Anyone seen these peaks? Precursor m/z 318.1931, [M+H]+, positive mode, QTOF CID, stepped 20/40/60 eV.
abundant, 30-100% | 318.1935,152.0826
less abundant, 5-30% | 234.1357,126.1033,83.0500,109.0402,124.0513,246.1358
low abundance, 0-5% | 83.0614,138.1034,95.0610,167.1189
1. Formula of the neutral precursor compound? C16H23N5O2
2. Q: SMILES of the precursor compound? c1c(CC)nn(C)c1NC(=O)c1cc(C)nn1C1CCOCC1
